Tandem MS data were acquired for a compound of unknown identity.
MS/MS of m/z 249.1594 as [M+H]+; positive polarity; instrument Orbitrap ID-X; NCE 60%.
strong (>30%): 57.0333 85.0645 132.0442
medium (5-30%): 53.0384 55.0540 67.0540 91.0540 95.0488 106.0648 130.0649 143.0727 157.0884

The [M+H]+ assignment implies a neutral mass of 249.1594 - 1.0073 = 248.1521 Da.
The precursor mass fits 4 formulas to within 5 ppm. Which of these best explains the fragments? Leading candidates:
C14H20N2O2 -1.4 ppm, 100%
C9H21ClN6 +2.0 ppm, 12%
C7H17FN8O +4.8 ppm, 86%
The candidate C14H20N2O2 wins on explained fragment intensity; error -1.4 ppm, RDBE 6.
Proposed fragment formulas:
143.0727 C10H9N+, loss of C4H12NO2
132.0442 C8H6NO+, loss of C6H15NO
106.0648 C7H8N+, loss of C7H13NO2
91.0540 C7H7+, loss of C7H14N2O2; benzyl/tropylium
85.0645 C5H9O+, loss of C9H12N2O
57.0333 C3H5O+, loss of C11H16N2O
53.0384 C4H5+, loss of C10H16N2O2
Possible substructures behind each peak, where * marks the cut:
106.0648 *c1cccc(CN)c1
91.0540 *Cc1cccc(*)c1
85.0645 *C1(OC)CCC1
53.0384 *C1(*)CCC1
Result: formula C14H20N2O2, SMILES COC1(CC(=O)Nc2cccc(CN)c2)CCC1
